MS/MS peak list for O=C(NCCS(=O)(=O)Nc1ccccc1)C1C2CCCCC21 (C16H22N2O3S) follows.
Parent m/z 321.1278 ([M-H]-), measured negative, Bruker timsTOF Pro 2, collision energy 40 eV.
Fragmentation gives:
ProductMz Rel. Int. annotation
-----------------------------
76.971    4         CHO2S-
91.043    15        C6H5N-
92.051    100       C6H6N-
138.093   5         C8H12NO-
155.005   13        C6H5NO2S-
170.029   19        C7H8NO2S-
182.028   10        C8H8NO2S-
CCS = 178.6
